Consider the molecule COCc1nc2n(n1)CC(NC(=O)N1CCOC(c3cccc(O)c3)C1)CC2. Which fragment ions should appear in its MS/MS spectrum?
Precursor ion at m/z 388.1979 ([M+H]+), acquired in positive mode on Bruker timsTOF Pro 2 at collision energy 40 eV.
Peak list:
134.072: 1.000 C7H8N3+
177.077: 0.851 C8H9N4O+
295.120: 0.691 C16H15N4O2+
313.130: 0.378 C16H17N4O3+
192.102: 0.246 C11H14NO2+
277.109: 0.176
356.172: 0.173 C18H22N5O3+
209.104: 0.155 C9H13N4O2+
179.094: 0.137 C8H11N4O+
271.119: 0.080
297.136: 0.073 C16H17N4O2+
148.076: 0.062 C9H10NO+
231.115: 0.041
285.135: 0.039
151.096: 0.038
252.114: 0.037
